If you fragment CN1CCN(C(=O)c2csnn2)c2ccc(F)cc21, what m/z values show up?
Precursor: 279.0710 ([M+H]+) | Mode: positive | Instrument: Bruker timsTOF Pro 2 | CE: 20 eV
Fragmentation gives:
165.083 = 4% <C9H10FN2+> / 166.091 = 72% <C9H11FN2+> / 175.068 = 3% <C10H8FN2+> / 177.060 = 3% / 190.090 = 12% / 203.063 = 8% / 217.078 = 6% / 218.086 = 100% / 223.070 = 6% / 236.042 = 5% / 251.066 = 33% / 279.072 = 19% <C12H12FN4OS+>
